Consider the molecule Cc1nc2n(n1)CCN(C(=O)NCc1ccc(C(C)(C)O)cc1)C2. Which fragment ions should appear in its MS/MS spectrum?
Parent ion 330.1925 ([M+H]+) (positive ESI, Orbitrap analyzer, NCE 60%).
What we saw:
43.018   14%; 91.054   38%; 107.085   5%; 115.054   4%; 116.062   15%; 129.069   7%; 131.085   100%; 139.098   4%
